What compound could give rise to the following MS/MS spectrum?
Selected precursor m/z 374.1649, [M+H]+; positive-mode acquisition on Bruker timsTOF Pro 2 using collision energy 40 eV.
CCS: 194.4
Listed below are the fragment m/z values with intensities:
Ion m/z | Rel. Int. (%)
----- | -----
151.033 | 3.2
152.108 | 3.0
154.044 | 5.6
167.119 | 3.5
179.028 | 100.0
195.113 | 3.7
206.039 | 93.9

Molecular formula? C18H23N5O2S. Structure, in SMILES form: CCc1csc(-n2cc(C(=O)N3CCC4(CCN(C)C4=O)CC3)cn2)n1. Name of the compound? 8-[1-(4-ethyl-1,3-thiazol-2-yl)-1H-pyrazole-4-carbonyl]-2-methyl-2,8-diazaspiro[4.5]decan-1-one.
